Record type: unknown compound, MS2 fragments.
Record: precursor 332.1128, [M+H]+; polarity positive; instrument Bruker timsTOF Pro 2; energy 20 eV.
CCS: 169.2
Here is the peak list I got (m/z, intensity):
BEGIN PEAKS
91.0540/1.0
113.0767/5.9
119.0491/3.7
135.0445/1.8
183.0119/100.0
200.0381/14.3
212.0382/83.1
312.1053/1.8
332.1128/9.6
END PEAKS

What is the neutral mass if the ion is [M+H]+? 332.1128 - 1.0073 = 331.1055 Da.
Mass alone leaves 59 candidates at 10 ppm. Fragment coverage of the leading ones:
C13H13F4N5O -0.3 ppm, 100%
C15H19F2NO3S +0.5 ppm, 100%
C9H15FN9O2P -4.6 ppm, 100%
C10H15ClFN9O -5.1 ppm, 100%
Both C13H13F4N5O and C15H19F2NO3S rationalize the MS/MS pattern to the same extent, and the correct formula is C15H19F2NO3S (+0.5 ppm, RDBE 6).
Candidate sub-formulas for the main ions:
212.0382 C9H10NO3S+, loss of C6H10F2
200.0381 C8H10NO3S+, loss of C7H10F2
183.0119 C8H7O3S+, loss of C7H13F2N
119.0491 C8H7O+, loss of C7H13F2NO2S
113.0767 C7H10F+, loss of C8H10FNO3S
Fragment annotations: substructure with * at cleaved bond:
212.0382 *CNS(=O)(=O)c1cccc2c1OCC2
200.0381 *NS(=O)(=O)c1cccc2c1OCC2
183.0119 *S(=O)(=O)c1cccc2c1OCC2
119.0491 *c1cccc2c1OCC2
The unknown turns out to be N-[(2,2-difluorocyclohexyl)methyl]-2,3-dihydro-1-benzofuran-7-sulfonamide; its formula is C15H19F2NO3S and its SMILES is C1CCCC(F)(F)C1CNS(=O)(=O)c1cccc2c1OCC2.
